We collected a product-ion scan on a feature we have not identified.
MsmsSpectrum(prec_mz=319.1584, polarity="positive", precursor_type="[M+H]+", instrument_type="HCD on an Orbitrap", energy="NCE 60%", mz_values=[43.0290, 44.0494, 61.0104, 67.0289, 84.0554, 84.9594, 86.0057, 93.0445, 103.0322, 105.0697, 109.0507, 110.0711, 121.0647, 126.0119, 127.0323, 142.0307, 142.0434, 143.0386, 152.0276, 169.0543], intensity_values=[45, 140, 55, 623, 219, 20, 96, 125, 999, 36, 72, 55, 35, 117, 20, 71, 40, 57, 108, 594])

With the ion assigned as [M+H]+, the free molecule has mass 319.1584 - 1.0073 = 318.1511.
Elemental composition C16H22N4OS (-1.0 ppm, RDBE 8), picked from 17 formulas within 5 ppm.
Peak-by-peak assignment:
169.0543 C6H9N4S+, loss of C10H14O
152.0276 C6H6N3S+, loss of C10H17NO
142.0307 C4H6N4S+, loss of C12H17O
126.0119 C4H4N3S+, loss of C12H19NO
109.0507 C4H5N4+, loss of C12H18OS
For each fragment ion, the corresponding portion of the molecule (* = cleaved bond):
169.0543 *CCSc1nc(N)cc(N)n1
142.0307 *Sc1nc(N)cc(N)n1
109.0507 *c1nc(N)cc(N)n1
Confirmed: Cc1ccc(C(C)C)c(OCCSc2nc(N)cc(N)n2)c1 (C16H22N4OS).
